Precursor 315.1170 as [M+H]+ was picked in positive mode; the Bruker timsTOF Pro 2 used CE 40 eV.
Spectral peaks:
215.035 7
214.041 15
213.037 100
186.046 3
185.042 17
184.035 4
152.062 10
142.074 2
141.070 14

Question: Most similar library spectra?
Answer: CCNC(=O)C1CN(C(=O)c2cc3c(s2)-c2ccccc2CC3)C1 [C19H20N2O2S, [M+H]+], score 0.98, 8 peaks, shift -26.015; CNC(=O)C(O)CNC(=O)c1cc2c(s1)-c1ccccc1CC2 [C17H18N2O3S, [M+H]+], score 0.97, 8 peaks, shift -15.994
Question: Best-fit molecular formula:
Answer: C17H18N2O2S
Question: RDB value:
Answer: 10
Question: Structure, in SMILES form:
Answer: CC(=O)NCCNC(=O)c1cc2c(s1)-c1ccccc1CC2
